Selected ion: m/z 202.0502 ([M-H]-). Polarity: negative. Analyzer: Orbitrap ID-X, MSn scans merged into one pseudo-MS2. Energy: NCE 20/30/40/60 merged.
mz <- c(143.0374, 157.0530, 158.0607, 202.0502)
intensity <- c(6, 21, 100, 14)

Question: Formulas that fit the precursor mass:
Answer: C6H10ClN5O (+0.4 ppm), C5H10N5O2P (+1.3 ppm), C6H9F4NO2 (+2.6 ppm), C9H11F2NS (-2.7 ppm), C11H9NO3 (-3.8 ppm)
Question: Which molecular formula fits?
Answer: C11H9NO3
Question: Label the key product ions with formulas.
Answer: 158.0607 C10H8NO-; 157.0530 C10H7NO-; 143.0374 C9H5NO-
Question: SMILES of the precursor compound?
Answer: Cc1cccc2c(=O)c(C(=O)O)c[nH]c12
